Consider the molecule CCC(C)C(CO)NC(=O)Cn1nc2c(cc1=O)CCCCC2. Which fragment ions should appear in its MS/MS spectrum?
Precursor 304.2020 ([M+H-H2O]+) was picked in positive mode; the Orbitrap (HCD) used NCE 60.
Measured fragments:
strong (>30%): 177.1023 [C10H13N2O+]
medium (5-30%): 55.0539 [C4H7+] 149.1072 [C9H13N2+] 204.1133 [C11H14N3O+]
weak (<5%): 59.0488 107.0601 [C6H7N2+] 148.0753 [C9H10NO+] 149.0837 [C9H11NO+] 150.0912 195.1128
